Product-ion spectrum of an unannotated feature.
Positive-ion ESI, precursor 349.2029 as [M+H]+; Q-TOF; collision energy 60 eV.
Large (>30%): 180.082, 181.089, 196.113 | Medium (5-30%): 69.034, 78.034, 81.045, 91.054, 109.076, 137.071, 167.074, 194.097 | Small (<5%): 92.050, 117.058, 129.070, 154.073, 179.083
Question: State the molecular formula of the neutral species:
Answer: C21H24N4O
Question: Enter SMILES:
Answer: Cc1ccc(CC(NC(=O)CCCn2cccn2)c2ccccn2)cc1
